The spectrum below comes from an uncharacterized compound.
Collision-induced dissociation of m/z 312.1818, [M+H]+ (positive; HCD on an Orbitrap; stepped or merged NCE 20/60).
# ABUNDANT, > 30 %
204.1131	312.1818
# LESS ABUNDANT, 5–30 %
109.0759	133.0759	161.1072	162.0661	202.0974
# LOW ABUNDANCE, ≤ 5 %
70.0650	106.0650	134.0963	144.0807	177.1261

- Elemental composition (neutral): C17H21N5O
- What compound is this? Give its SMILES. CCc1cc(C(=O)NCc2ccnc(N3CCCC3)c2)ncn1
